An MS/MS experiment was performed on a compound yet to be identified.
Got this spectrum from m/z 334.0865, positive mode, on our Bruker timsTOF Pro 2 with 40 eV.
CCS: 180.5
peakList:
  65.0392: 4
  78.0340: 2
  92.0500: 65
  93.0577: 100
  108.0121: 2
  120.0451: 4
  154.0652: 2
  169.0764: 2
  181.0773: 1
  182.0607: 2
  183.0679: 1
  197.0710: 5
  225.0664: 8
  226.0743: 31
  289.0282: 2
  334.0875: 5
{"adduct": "[M+H]+", "neutral_mass": "333.0783", "precursor_ion": "C15H16N3O4S+", "fragments": "226.0743 C13H10N2O2+; 225.0664 C13H9N2O2+; 197.0710 C12H9N2O+; 93.0577 C6H7N+; 92.0500 C6H6N+", "formula": "C15H15N3O4S", "rdbe": "10", "groups": "sulfonamide, benzene ring, pyridine", "smiles": "CN(C)S(=O)(=O)c1ccc2c(c1)oc(=O)n2Cc1ccccn1"}
